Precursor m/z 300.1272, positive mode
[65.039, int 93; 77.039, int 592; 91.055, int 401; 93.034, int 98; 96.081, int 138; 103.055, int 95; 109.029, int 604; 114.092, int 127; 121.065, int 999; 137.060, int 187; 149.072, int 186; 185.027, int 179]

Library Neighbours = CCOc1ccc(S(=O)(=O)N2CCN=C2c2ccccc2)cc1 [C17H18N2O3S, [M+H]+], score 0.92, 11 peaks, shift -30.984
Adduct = [M+H]+
Neutral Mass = 299.1191
Formula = C14H21NO4S
Fragments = 185.027 C8H9O3S+; 121.065 C8H9O+; 114.092 C6H12NO+; 103.055 C8H7+; 96.081 C6H10N+; 93.034 C6H5O+; 91.055 C7H7+; 77.039 C6H5+
Smiles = CCOc1ccc(S(=O)(=O)N2CC(C)C(CO)C2)cc1
Instrument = Bruker timsTOF Pro 2
Collision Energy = 40 eV
Ccs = 167.1
